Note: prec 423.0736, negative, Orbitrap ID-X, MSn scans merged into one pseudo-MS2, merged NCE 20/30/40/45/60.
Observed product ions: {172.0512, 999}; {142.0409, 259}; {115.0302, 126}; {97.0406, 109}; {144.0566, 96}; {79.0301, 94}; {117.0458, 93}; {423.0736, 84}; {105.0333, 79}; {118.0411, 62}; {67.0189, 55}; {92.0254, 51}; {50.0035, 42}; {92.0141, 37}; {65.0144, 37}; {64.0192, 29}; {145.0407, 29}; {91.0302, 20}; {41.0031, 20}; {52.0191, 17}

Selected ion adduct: [M-H]-. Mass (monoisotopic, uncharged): 424.0817. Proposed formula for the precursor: C18H14F3N4O3S-. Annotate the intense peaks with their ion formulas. 172.0512 C9H6N3O-, 144.0566 C8H6N3-, 142.0409 C8H4N3-, 118.0411 C6H4N3-, 117.0458 C7H5N2-, 115.0302 C7H3N2-, 105.0333 C5H3N3-, 67.0189 C4H3O-. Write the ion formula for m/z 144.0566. C8H6N3-. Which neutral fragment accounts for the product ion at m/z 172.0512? C9H8F3NO2S. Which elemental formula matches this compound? C18H15F3N4O3S. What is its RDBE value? 12. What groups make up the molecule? sulfonamide; benzene ring; furan; imidazole; pyrazole; trifluoromethyl. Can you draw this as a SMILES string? O=S(=O)(NCCn1ccn2nc(-c3ccco3)cc12)c1ccc(C(F)(F)F)cc1.
